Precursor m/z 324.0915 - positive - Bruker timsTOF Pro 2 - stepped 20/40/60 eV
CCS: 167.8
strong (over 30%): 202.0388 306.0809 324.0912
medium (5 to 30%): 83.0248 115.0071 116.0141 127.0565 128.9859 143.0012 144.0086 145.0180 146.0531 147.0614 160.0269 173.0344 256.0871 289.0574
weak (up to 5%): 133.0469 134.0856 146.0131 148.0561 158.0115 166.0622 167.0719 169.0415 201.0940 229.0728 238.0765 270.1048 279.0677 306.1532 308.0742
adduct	[M+H]+
neutral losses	H2O (water) to 306.0809
formula	C15H15ClFN3O2
groups	alcohol, methoxy, benzene ring, pyrrolidine, pyrimidine, aryl fluoride, aryl chloride
name	1-(5-chloro-2-methoxypyrimidin-4-yl)-5-(4-fluorophenyl)pyrrolidin-3-ol
smiles	COc1ncc(Cl)c(N2CC(O)CC2c2ccc(F)cc2)n1
